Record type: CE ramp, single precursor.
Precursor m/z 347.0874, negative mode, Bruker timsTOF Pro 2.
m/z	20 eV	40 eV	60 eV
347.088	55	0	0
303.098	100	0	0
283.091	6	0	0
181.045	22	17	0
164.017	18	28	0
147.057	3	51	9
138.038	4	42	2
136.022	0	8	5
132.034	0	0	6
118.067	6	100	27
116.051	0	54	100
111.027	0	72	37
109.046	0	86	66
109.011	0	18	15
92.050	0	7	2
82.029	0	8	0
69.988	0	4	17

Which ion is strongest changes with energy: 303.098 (C16H16FN2OS-) at the low end, 116.051 (C8H6N-) at the high end.
Question: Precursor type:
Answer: [M-H]-
Question: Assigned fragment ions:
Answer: 303.098 C16H16FN2OS-; 164.017 C8H6NOS-; 138.038 C7H8NS-; 118.067 C8H8N-; 116.051 C8H6N-; 109.046 C7H6F-; 109.011 C6H5S-
Question: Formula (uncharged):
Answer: C17H17FN2O3S
Question: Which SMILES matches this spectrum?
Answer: O=C(O)C1CCC(=O)N(CCc2ccccc2F)C1c1cscn1
